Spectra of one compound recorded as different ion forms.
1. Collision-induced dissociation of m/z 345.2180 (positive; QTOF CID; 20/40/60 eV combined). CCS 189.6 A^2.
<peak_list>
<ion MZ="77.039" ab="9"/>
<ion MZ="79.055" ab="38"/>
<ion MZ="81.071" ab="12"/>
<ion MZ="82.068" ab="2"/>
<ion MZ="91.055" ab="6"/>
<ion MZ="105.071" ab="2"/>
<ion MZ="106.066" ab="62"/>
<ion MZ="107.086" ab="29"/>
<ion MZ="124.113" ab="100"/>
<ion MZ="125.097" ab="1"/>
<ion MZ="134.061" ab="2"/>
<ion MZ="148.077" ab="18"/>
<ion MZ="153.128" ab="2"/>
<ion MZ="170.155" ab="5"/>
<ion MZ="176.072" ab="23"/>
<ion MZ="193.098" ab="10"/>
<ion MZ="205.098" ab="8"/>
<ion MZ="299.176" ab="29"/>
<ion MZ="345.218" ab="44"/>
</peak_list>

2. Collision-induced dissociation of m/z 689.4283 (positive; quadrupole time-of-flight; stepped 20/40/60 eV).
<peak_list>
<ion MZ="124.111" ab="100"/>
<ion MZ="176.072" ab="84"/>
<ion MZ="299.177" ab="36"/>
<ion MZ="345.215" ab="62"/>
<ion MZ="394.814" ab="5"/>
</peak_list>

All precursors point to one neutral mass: 344.2107 from 345.2180 as [M+H]+, 344.2105 from 689.4283 as [2M+H]+.
Give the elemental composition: C20H28N2O3. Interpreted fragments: from the [M+H]+ precursor, 299.176 C18H23N2O2+; 124.113 C8H14N+; 107.086 C8H11+; 106.066 C7H8N+; 79.055 C6H7+. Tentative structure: C1(OCC)CC(NC(=O)Cc2ccc(NC(C)=O)cc2)C12CCCC2.
